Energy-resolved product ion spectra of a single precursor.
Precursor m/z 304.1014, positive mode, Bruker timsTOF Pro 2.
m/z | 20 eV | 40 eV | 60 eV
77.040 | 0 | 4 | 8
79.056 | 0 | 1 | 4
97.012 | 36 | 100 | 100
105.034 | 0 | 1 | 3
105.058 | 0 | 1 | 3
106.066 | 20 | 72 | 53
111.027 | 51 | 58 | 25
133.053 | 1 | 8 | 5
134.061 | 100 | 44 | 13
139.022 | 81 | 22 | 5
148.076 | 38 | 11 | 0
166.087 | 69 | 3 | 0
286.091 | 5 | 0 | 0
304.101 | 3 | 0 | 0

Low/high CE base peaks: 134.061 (C8H8NO+) / 97.012 (C5H5S+).
Precursor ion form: [M+H]+
Give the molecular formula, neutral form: C16H17NO3S
2D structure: COC(=O)Cc1ccccc1NC(=O)CCc1ccsc1
